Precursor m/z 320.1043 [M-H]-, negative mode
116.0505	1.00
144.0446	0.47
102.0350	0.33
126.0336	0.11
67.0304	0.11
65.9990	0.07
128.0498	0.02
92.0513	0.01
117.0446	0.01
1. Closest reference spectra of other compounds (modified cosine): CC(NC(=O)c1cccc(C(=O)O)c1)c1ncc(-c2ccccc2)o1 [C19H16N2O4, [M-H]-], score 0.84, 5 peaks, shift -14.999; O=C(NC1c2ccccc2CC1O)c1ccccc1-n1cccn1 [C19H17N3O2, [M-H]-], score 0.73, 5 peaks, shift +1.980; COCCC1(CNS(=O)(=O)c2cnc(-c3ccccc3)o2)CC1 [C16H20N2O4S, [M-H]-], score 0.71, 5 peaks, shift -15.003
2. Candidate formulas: C18H15N3O3 (+0.7 ppm), C14H19F3NO2P (+3.2 ppm), C13H24ClN3S2 (+4.9 ppm), C12H20ClN3O5 (+7.6 ppm); 53 CHNOPSFCl formulas within 10 ppm
3. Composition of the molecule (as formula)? C18H15N3O3
4. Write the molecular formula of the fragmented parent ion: C18H14N3O3-
5. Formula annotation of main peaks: 144.0446 C9H6NO-, 126.0336 C9H4N-, 116.0505 C8H6N-, 102.0350 C7H4N-, 67.0304 C3H3N2-
6. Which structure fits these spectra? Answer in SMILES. O=C(O)c1ccc(C(=O)NCc2ccccc2-n2cccn2)cc1
7. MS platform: Bruker timsTOF Pro 2
8. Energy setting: 60 eV
9. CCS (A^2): 189.0
